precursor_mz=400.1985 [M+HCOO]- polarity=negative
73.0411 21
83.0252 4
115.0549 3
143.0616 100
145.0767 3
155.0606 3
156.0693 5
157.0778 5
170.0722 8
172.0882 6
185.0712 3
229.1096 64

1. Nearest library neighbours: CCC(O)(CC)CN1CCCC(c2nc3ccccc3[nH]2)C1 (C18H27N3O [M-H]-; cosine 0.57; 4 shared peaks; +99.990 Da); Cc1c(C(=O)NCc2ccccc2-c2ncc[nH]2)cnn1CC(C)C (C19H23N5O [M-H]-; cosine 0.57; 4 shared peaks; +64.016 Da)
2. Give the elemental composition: C19H25N5O2
3. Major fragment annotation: 229.1096 C12H13N4O-; 172.0882 C10H10N3-; 170.0722 C10H8N3-; 157.0778 C10H9N2-; 156.0693 C10H8N2-; 143.0616 C9H7N2-; 83.0252 C3H3N2O-; 73.0411 C2H5N2O-
4. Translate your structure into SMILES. O=C(CNC(=O)NC1CCCCC1)NCc1ccc(-c2ccn[nH]2)cc1
5. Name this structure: 2-[(cyclohexylcarbamoyl)amino]-N-{[4-(1H-pyrazol-5-yl)phenyl]methyl}acetamide
6. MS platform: Bruker timsTOF Pro 2
7. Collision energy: 60 eV
8. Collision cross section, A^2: 189.2
